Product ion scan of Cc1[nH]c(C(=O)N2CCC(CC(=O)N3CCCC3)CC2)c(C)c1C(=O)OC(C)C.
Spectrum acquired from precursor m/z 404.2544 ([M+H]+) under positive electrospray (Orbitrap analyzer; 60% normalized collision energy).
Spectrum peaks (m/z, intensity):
moz <- c(126.0911, 72.0805, 180.1384, 82.0649, 197.1650, 98.0598, 166.0500, 83.0489)
int <- c(100, 41, 14, 14, 11, 8, 5, 2)
ann <- c("C7H12NO+", "C4H10N+", "C11H18NO+", "C5H8N+", "C11H21N2O+", "C5H8NO+", "C8H8NO3+", "C5H7O+")
